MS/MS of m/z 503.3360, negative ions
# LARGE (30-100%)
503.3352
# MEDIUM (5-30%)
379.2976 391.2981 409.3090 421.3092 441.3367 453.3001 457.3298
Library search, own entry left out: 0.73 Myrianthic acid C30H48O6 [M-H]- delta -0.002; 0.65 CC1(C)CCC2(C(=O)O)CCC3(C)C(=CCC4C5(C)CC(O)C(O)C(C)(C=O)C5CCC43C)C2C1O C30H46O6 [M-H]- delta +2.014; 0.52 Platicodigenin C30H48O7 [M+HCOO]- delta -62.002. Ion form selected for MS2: [M-H]-. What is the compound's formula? C30H48O6. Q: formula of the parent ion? C30H47O6-. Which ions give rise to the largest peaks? 421.3092 C29H41O2-; 409.3090 C28H41O2-; 379.2976 C27H39O-. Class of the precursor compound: Triterpenoids. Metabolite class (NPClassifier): Terpenoids / Triterpenoids / Oleanane triterpenoids. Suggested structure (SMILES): CC1(C)CCC2(C(=O)O)CCC3(C)C(=CCC4C5(C)CC(O)C(O)C(C)(CO)C5CCC43C)C2C1O. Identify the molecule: arjungenin. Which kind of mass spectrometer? Orbitrap ID-X, MSn scans merged into one pseudo-MS2. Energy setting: stepped or merged NCE 20/40/45/60.
